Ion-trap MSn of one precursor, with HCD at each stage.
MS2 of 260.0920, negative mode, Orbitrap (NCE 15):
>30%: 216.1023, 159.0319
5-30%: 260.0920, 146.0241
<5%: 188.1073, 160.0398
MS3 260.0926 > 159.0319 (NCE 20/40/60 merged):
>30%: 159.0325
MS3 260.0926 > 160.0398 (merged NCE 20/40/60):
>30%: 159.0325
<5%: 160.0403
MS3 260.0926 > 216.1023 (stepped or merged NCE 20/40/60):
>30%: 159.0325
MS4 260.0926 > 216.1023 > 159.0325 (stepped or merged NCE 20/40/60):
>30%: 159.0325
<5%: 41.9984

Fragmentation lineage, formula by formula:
C14H14NO4- -(C5H9O2)-> C9H5NO2-
C14H14NO4- -(C5H8O2)-> C9H6NO2-
C14H14NO4- -(CO2)-> C13H14NO2- -(C4H9)-> C9H5NO2-
By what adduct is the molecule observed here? [M-H]-. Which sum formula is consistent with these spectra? C14H15NO4. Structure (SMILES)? C1(=O)c2ccccc2C(=O)N1C(CCCC)C(=O)O.
